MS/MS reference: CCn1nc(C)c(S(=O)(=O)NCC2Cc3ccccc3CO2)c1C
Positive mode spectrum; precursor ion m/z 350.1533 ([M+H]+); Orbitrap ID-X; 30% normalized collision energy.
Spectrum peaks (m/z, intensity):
70.0647:3[C4H8N+] 117.0695:8[C9H9+] 125.1070:10[C7H13N2+] 129.0695:2[C10H9+] 144.0804:2[C10H10N+] 145.0645:4[C10H9O+] 146.0962:27[C10H12N+] 187.0537:100[C7H11N2O2S+] 205.0643:6 350.1551:4
